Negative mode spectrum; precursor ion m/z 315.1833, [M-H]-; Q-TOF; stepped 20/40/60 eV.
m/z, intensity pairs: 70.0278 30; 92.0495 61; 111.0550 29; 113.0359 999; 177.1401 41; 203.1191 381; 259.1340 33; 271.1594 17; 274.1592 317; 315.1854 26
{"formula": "C17H24N4O2", "smiles": "Cc1noc(C)c1NC(=O)NCC(Nc1ccccc1)C(C)C"}
